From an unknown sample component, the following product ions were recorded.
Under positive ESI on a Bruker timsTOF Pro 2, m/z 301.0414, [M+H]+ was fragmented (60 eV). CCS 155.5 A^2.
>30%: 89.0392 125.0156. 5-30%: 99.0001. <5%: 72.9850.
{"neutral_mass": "300.0335", "precursor_ion": "C12H14ClN2O3S+", "fragments": "125.0156 C7H6Cl+, 89.0392 C7H5+", "formula": "C12H13ClN2O3S", "rdbe": "7", "groups": "methoxy, benzene ring, aryl chloride", "smiles": "n1c(COC)noc1CS(=O)Cc1ccccc1Cl", "name": "5-{[(2-chlorophenyl)methanesulfinyl]methyl}-3-(methoxymethyl)-1,2,4-oxadiazole"}
